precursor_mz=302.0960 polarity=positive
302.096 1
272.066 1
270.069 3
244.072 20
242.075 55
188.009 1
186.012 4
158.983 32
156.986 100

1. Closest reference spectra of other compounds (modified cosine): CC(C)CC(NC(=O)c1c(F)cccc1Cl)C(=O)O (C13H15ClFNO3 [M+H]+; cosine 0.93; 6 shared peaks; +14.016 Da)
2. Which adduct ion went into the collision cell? [M+H]+
3. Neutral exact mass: 301.0881
4. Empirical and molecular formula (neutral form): C14H17ClFNO3
5. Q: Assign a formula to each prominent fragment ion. 242.075 C12H14ClFNO+, 186.012 C8H6ClFNO+, 156.986 C7H3ClFO+
6. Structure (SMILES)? COC(=O)C(CC(C)C)NC(=O)c1ccc(F)cc1Cl
7. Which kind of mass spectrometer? Bruker timsTOF Pro 2
8. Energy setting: 20 eV
9. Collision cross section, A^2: 163.0
